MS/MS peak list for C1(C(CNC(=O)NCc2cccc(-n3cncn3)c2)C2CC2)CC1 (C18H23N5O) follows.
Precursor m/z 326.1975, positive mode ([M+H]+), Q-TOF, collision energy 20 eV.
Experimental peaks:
m/z (Th)	Rel. Int.	Annotation
109.1019	10	C8H13+
126.1283	22	C8H16N+
201.0778	100	C10H9N4O+
218.1044	3	C10H12N5O+
230.1037	3	C11H12N5O+
326.1979	89	C18H24N5O+
Collision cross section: 180.7
